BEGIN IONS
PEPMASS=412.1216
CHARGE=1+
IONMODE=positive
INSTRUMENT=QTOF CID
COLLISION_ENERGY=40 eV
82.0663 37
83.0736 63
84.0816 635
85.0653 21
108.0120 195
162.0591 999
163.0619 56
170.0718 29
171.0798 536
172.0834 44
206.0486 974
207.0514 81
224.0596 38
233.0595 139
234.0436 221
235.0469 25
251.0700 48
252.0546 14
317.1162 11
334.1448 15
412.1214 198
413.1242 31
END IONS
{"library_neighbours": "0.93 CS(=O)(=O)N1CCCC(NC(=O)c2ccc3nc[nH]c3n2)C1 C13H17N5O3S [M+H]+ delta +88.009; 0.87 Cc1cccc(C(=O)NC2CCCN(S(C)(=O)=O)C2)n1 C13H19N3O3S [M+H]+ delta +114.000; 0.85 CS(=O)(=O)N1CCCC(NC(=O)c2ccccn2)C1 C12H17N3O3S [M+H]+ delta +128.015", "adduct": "[M+H]+", "neutral_mass": "411.1132", "formula": "C17H22ClN5O3S", "precursor_ion": "C17H23ClN5O3S+", "fragments": "206.0486 C10H9ClN3+; 162.0591 C6H12NO2S+; 84.0816 C5H10N+", "smiles": "Cc1cc(C)n(-c2ccc(Cl)c(C(=O)NC3CCCN(S(C)(=O)=O)C3)n2)n1"}
